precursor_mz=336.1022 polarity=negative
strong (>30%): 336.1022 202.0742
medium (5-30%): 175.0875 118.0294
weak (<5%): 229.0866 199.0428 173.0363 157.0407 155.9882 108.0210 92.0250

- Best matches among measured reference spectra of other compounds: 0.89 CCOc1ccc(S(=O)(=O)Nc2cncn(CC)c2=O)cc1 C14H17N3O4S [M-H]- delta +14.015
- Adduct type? [M-H]-
- Molecular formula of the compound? C15H19N3O4S
- Exercise: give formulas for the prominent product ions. 199.0428 C9H11O3S-
- Does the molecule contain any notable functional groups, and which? sulfonamide, benzene ring, pyrimidine
- Inferred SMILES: CCn1cncc(NS(=O)(=O)c2ccc(OC(C)C)cc2)c1=O
- Which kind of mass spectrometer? Bruker timsTOF Pro 2
- Energy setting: 20/40/60 eV combined
- CCS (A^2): 198.6
